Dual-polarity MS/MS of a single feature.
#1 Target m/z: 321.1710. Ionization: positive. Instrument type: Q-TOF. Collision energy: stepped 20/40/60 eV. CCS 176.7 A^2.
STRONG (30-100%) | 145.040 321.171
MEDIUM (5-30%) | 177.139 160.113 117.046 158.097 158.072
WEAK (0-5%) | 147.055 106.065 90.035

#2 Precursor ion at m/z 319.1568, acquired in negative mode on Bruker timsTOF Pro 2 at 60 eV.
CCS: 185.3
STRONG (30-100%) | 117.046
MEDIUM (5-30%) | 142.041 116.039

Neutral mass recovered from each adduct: 320.1637 from 321.1710 as [M+H]+, 320.1641 from 319.1568 as [M-H]-.
1. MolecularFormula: C19H20N4O
2. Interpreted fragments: from the [M-H]- precursor, 142.041 C8H4N3-, 117.046 C7H5N2-, 116.039 C7H4N2-
3. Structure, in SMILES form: O=C(NCC1CCN(c2ccccc2)C1)c1c[nH]c2cccnc12
4. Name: N-[(1-phenylpyrrolidin-3-yl)methyl]-1H-pyrrolo[3,2-b]pyridine-3-carboxamide
